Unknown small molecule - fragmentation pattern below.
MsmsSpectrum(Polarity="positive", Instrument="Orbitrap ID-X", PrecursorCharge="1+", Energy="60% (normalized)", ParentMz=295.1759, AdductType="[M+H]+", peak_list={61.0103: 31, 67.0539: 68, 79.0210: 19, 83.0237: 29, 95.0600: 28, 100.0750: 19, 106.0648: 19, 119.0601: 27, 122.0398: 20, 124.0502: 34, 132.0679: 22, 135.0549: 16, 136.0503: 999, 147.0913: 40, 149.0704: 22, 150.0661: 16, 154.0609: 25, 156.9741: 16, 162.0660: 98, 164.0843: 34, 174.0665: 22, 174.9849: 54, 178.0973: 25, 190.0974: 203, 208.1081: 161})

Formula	C14H22N4O3
Groups	urea, pyrazole
Smiles	Cn1nc(C2CCCOC2)cc1NC(=O)N1CCCCO1
